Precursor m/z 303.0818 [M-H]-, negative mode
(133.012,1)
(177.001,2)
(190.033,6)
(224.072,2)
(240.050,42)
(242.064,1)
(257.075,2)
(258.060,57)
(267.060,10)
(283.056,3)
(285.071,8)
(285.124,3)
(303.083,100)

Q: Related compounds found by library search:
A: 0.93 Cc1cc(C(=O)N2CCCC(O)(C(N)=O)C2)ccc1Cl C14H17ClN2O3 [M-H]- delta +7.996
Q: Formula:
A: C15H16N2O3S
Q: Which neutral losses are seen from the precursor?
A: H2O (water) to 285.071; H4O2 (two waters) to 267.060; CH3NO (formamide (or NH3 + CO)) to 258.060
Q: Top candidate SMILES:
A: NC(=O)C1(O)CCCN(C(=O)c2cccc3ccsc23)C1
Q: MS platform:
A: Bruker timsTOF Pro 2
Q: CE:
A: 20 eV
